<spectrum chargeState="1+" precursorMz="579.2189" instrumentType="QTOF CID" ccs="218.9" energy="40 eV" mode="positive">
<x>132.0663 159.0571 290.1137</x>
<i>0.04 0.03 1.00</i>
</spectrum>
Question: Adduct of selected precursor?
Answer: [2M+H]+
Question: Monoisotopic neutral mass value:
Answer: 289.1063
Question: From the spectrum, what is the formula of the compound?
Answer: C14H15N3O4
Question: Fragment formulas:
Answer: 290.1137 C14H16N3O4+; 159.0571 C9H7N2O+; 132.0663 C5H10NO3+
Question: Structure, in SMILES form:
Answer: C(=O)(Cc1n[nH]c2ccccc12)N1CCOC(C(=O)O)C1
